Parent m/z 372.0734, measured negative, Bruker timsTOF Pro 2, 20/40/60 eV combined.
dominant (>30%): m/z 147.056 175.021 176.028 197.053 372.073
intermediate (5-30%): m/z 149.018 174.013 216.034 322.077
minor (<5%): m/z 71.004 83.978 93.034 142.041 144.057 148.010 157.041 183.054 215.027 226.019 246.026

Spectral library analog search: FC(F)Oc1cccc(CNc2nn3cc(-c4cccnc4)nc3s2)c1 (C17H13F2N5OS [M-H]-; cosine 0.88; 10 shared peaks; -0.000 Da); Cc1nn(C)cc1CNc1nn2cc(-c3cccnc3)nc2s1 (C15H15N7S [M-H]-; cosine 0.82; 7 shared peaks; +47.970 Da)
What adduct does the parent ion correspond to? [M-H]-
Enter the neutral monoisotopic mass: 373.0809
Candidate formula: C17H13F2N5OS
What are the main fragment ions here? 322.077 C16H12N5OS-, 216.034 C9H6N5S-
Putative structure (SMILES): s1c(NCc2ccccc2OC(F)F)nn2cc(-c3cccnc3)nc12
